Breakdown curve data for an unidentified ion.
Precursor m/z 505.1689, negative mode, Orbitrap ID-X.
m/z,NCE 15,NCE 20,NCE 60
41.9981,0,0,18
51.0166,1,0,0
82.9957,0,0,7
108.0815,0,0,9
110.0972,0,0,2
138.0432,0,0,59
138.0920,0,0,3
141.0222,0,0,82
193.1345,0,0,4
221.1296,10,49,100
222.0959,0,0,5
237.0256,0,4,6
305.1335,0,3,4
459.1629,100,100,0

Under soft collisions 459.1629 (C23H28ClN4O2S-) leads; under hard collisions 221.1296 (C12H17N2O2-) leads.
ADDUCT	[M+HCOO]-
FORMULA	C23H29ClN4O2S
SMILES	C(C1CCCC1)C(NC(=O)c1ccc(CNc2cc(Cl)cnc2C)s1)C(=O)NC1CC1
